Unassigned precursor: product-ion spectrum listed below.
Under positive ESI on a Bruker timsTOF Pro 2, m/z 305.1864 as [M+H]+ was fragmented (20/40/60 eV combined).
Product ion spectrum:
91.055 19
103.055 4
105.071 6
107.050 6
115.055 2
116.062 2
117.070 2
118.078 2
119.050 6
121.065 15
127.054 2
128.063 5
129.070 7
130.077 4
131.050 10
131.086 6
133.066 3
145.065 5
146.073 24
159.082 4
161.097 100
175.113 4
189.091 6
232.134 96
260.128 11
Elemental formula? C17H24N2O3. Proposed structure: CC(NC(=O)COc1cccc2c1CCCC2)C(=O)N(C)C.
